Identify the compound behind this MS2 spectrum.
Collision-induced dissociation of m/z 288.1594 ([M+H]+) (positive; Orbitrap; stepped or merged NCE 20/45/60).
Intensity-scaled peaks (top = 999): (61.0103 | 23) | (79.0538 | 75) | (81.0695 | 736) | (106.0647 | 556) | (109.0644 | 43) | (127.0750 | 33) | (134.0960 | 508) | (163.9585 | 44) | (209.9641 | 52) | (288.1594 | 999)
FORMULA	C17H21NO3
SMILES	O=C(O)C1CCC(C(=O)N2CCCc3ccccc32)CC1
